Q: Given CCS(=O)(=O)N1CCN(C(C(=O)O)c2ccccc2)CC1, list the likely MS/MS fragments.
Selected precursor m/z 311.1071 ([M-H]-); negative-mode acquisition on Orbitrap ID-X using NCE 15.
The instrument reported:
63.9620|4
93.0011|100
239.0854|6
267.1167|51
